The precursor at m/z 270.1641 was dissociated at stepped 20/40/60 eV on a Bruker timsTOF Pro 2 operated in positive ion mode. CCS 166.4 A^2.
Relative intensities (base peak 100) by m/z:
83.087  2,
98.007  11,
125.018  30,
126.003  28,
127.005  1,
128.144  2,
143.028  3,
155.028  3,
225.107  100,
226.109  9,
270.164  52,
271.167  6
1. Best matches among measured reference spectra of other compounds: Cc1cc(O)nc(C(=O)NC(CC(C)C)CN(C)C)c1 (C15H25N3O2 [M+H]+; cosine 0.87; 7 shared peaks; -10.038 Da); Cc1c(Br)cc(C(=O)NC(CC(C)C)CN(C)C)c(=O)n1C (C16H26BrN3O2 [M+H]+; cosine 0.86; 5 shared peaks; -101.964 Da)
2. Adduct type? [M+H]+
3. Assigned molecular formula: C13H23N3OS
4. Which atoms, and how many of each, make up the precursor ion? C13H24N3OS+
5. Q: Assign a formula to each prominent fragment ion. 225.107 C11H17N2OS+; 143.028 C5H7N2OS+; 126.003 C5H4NOS+; 125.018 C5H5N2S+; 98.007 C4H4NS+
6. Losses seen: C2H7N (dimethylamine or ethylamine) to 225.107
7. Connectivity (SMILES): CCC(C)C(CN(C)C)NC(=O)c1cc(C)sn1
8. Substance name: N-[(2S,3S)-1-(dimethylamino)-3-methylpentan-2-yl]-5-methyl-1,2-thiazole-3-carboxamide
